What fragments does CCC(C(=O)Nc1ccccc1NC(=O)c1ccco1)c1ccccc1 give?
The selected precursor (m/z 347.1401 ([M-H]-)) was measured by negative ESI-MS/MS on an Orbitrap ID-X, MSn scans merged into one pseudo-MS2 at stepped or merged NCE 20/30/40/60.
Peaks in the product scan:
above 30% of base peak: [67.0188 [C4H3O-],133.0405 [C7H5N2O-],201.0663 [C11H9N2O2-],347.1391 [C21H19N2O3-]]
5-30%: [41.0031,41.9984 [CNO-],49.0082 [C4H-],155.0614 [C10H7N2-],183.0563 [C11H7N2O-],227.0458 [C12H7N2O3-]]
below 5%: [154.0536 [C10H6N2-]]
